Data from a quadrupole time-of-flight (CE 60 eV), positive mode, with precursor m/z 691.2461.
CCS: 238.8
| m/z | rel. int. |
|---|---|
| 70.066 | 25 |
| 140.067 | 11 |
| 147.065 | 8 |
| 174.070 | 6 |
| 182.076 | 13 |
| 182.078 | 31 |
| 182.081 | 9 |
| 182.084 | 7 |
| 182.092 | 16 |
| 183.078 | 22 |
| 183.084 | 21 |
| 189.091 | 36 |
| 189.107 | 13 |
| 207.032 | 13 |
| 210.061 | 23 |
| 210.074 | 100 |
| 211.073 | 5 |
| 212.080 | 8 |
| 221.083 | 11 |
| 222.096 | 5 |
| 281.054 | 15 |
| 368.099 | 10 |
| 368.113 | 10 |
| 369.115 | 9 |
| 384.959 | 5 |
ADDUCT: [2M+H]+
NEUTRAL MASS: 345.1188
FORMULA: C16H18F3NO4
PRECURSOR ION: C32H37F6N2O8+
SMILES: O=C(COCC(F)(F)F)N1CCCC1c1cccc2c1OCCO2
